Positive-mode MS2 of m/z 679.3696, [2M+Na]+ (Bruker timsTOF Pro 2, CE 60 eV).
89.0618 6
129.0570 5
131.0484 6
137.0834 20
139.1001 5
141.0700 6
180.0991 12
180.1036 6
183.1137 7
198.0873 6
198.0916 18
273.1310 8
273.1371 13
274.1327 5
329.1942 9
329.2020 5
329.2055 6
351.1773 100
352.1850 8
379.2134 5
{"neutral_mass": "328.1899", "formula": "C18H24N4O2", "smiles": "Cc1nnc2n1CCN(C(=O)COc1ccccc1C(C)(C)C)C2"}
